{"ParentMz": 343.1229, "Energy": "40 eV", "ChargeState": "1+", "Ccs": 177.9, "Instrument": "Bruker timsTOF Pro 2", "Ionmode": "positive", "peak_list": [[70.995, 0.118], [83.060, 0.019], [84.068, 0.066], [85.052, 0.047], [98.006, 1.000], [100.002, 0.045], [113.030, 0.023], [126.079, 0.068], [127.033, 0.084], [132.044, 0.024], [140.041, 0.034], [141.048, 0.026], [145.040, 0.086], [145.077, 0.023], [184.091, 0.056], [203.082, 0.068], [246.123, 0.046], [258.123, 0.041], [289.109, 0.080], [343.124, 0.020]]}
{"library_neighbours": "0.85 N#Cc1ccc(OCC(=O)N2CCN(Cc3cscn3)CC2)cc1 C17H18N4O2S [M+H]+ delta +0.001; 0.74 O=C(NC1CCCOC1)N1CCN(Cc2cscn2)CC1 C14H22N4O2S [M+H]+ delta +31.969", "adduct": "[M+H]+", "candidate_formulas": "C17H24ClO3P (+1.4 ppm), C11H17F3N4O5 (+1.5 ppm), C17H18N4O2S (+1.7 ppm), C13H23FO7S (+2.3 ppm), C14H19F5N2S (-9.6 ppm); 78 CHNOPSFCl formulas within 10 ppm", "formula": "C17H18N4O2S", "smiles": "C(c1cscn1)N1CCN(C(=O)COc2ccccc2C#N)CC1", "name": "2-(2-oxo-2-{4-[(1,3-thiazol-4-yl)methyl]piperazin-1-yl}ethoxy)benzonitrile"}
